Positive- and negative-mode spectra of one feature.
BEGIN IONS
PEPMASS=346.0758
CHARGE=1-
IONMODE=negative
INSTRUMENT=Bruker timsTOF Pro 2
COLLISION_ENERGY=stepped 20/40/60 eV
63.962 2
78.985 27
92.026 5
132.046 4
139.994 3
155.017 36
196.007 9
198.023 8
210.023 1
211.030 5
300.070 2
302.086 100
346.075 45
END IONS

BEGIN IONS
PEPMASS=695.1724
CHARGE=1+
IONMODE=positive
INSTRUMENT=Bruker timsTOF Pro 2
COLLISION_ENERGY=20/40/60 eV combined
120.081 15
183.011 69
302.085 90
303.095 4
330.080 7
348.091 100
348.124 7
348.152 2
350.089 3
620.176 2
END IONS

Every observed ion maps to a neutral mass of 347.0831 from 346.0758 as [M-H]-; 347.0826 from 695.1724 as [2M+H]+.
1. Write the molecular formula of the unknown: C17H17NO5S
2. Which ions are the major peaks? from the [M-H]- precursor, 302.086 C16H16NO3S-, 198.023 C8H8NO3S-, 196.007 C8H6NO3S-, 155.017 C7H7O2S-, 78.985 CH3O2S-
3. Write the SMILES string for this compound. CS(=O)(=O)c1cccc(C(=O)NC(Cc2ccccc2)C(=O)O)c1
